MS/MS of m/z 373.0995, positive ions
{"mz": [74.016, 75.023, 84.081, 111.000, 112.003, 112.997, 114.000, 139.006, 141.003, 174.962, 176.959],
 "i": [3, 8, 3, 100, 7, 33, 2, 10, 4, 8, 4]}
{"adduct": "[M+H]+", "formula": "C16H21ClN2O4S", "precursor_ion": "C16H22ClN2O4S+", "diagnostic_ions": "84.081 = tetrahydropyridinium (piperidine type)", "smiles": "c1ccc(Cl)c(S(=O)(=O)N2CCCCC2C(=O)N2CCOCC2)c1", "instrument": "Bruker timsTOF Pro 2", "collision_energy": "60 eV", "ccs": "175.2"}
